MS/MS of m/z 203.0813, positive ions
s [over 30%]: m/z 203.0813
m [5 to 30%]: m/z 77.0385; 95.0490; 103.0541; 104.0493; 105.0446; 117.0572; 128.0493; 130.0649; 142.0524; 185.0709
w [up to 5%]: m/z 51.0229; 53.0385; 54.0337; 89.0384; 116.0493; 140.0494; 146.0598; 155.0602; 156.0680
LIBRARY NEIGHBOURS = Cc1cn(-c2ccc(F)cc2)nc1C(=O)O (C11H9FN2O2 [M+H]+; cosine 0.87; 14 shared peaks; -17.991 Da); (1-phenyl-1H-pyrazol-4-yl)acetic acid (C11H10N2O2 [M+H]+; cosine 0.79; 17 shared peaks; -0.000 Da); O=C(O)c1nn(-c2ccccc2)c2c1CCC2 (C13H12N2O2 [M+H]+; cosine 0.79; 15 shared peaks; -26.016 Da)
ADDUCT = [M+H]+
FORMULA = C11H10N2O2
PRECURSOR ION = C11H11N2O2+
FRAGMENTS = 185.0709 C11H9N2O+; 155.0602 C10H7N2+; 142.0524 C9H6N2+; 128.0493 C9H6N+; 77.0385 C6H5+
SMILES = Cc1cn(-c2ccccc2)nc1C(=O)O
INSTRUMENT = Orbitrap ID-X
COLLISION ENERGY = stepped or merged NCE 20/45/60
